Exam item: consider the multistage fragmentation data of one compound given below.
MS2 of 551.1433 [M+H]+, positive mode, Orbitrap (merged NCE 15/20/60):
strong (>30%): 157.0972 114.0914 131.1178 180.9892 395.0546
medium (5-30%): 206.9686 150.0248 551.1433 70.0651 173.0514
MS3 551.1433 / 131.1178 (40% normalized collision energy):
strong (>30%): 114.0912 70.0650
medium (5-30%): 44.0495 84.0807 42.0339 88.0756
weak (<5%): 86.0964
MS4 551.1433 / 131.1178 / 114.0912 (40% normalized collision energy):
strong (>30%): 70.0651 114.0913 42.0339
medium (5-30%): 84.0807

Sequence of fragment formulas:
C25H24FN8O2S2+, minus C19H9FN6OS2 gives C6H15N2O+, minus H3N gives C6H12NO+
Which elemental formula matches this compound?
C25H23FN8O2S2
What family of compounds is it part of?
Pyridazines and derivatives
Propose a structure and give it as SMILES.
O=C(NCCN1CCOCC1)Nc1nc2ccc(Sc3nnc4ccc(-c5ccc(F)cc5)nn34)cc2s1
